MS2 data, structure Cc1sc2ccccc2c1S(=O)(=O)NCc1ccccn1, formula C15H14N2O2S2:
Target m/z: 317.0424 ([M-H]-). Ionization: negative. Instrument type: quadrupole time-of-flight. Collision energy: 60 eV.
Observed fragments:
MZ	rel. int.	label
147.028	999	C9H7S-
146.019	389	C9H6S-
149.043	176	C9H9S-
133.011	83	C8H5S-
101.039	71
64.970	57	HO2S-
63.961	56	O2S-
115.054	44
78.034	40	C5H4N-
148.039	38
